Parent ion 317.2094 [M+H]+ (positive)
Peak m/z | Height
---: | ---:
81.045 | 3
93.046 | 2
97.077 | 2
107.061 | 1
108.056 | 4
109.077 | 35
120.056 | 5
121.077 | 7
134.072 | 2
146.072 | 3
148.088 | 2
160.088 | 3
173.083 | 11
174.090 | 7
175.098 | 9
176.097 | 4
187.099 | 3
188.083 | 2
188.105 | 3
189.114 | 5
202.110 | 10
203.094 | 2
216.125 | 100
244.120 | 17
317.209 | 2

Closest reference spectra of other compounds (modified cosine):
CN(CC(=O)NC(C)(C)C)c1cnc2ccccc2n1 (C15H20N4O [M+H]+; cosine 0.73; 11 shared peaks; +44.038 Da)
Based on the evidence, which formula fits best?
C16H24N6O
Identify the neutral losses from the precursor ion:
C4H11N (diethylamine) to 244.120
Q: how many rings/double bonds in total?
8
Groups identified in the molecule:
amide, pyrazole
Top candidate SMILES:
n1cc(N(C)CC(=O)N(CC)CC)nc(-n2nc(C)cc2C)c1
Instrument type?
Bruker timsTOF Pro 2
Energy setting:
40 eV
CCS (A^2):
169.4
